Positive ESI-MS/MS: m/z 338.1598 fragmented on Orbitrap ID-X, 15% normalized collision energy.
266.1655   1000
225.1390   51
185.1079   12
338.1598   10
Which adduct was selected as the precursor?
[M+H]+
Which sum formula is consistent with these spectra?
C18H19N5O2
Product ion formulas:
225.1390 C15H17N2+
What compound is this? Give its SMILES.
n1(C2CCN(c3cc(CC)nc4ccccc34)C2)cc(C(=O)O)nn1
